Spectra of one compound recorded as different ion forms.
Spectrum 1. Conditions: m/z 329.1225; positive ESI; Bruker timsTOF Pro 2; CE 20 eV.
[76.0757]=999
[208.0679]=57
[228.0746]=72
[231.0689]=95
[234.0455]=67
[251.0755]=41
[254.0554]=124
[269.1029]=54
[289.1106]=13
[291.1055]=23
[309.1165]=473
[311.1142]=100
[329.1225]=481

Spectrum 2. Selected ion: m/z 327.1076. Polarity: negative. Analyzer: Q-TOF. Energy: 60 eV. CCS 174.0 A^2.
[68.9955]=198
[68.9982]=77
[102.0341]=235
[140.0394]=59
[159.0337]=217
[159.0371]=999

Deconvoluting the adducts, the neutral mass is 328.1152 from 329.1225 as [M+H]+, 328.1149 from 327.1076 as [M-H]-.
{"formula": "C14H15F3N4O2", "fragments": "from the [M+H]+ precursor, 311.1142 C14H14F3N4O+, 309.1165 C14H15F2N4O2+, 254.0554 C11H7F3N3O+, 231.0689 C8H9F2N4O2+, 76.0757 C3H10NO+", "smiles": "CC(CO)NC(=O)Nc1cnn(-c2ccccc2)c1C(F)(F)F"}
